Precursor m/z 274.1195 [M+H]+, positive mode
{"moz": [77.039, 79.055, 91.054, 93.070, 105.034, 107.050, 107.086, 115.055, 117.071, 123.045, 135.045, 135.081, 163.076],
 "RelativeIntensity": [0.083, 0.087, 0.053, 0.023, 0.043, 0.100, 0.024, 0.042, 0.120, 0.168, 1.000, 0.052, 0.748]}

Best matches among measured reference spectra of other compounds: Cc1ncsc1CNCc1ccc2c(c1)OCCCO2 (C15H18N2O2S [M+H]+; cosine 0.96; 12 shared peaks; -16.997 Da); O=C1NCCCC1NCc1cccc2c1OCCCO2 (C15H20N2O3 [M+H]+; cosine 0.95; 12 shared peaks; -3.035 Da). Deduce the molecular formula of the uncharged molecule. C14H15N3O3. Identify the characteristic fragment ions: 107.050 = hydroxybenzyl; 91.054 = benzyl/tropylium; 77.039 = phenyl. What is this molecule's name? 6-{[(3,4-dihydro-2H-1,5-benzodioxepin-7-yl)methyl]amino}pyrimidin-4-ol. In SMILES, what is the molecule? Oc1cc(NCc2ccc3c(c2)OCCCO3)ncn1. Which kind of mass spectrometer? Bruker timsTOF Pro 2. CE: 40 eV. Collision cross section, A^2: 168.8.
